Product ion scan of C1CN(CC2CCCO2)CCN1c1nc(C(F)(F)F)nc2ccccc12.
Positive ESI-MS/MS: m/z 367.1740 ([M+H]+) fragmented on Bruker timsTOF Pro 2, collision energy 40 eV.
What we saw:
85.0648 (4, C5H9O+), 128.1076 (6, C7H14NO+), 155.0610 (2), 199.0490 (3, C9H6F3N2+), 220.0685 (4, C11H8F2N3+), 240.0748 (100, C11H9F3N3+), 266.0904 (31, C13H11F3N3+), 283.1167 (2, C13H14F3N4+), 367.1733 (6, C18H22F3N4O+)
